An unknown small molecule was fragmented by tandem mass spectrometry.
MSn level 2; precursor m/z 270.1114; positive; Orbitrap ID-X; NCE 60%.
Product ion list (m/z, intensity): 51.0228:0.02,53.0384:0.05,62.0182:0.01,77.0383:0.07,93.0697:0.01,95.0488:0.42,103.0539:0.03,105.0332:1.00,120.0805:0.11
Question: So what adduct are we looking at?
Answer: [M+H]+
Question: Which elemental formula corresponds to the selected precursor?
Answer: C16H16NO3+
Question: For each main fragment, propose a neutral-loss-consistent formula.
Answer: 120.0805 C8H10N+; 105.0332 C7H5O+; 103.0539 C8H7+; 77.0383 C6H5+
Question: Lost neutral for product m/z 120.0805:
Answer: C8H6O3
Question: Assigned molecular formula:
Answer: C16H15NO3
Question: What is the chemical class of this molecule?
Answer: Carboxylic acids and derivatives
Question: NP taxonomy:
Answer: Amino acids and Peptides; Small peptides
Question: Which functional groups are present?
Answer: carboxylic acid, amide, benzene ring
Question: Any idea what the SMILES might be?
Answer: O=C(NC(Cc1ccccc1)C(=O)O)c1ccccc1
Question: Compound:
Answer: N-Benzoyl-l-phenylalanine
